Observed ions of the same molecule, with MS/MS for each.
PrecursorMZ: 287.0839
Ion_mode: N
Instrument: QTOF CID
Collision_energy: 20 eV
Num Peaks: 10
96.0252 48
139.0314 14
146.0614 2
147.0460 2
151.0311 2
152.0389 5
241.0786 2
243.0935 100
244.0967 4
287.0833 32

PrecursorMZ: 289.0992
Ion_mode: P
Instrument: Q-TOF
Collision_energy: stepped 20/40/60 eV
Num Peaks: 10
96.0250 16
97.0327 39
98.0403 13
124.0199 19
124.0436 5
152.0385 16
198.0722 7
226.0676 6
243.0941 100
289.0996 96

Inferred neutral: 288.0912 from 287.0839 as [M-H]-; 288.0919 from 289.0992 as [M+H]+
{"formula": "C15H13FN2O3", "fragments": "from the [M+H]+ precursor, 243.0941 C14H12FN2O+; 152.0385 C7H5FN2O+; 124.0199 C6H3FNO+; 97.0327 C5H4FN+; 96.0250 C5H3FN+", "smiles": "n1cc(F)cc(C(=O)NC(Cc2ccccc2)C(=O)O)c1"}
